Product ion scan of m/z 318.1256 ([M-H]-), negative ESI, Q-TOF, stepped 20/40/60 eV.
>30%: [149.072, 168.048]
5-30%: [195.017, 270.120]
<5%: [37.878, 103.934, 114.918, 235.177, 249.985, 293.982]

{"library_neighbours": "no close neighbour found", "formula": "C16H18FN3O3", "fragments": "168.048 C8H7FNO2-, 149.072 C8H9N2O-", "smiles": "COc1cccc(C(=O)NC2(c3nc(C)c[nH]3)CCOC2)c1F"}
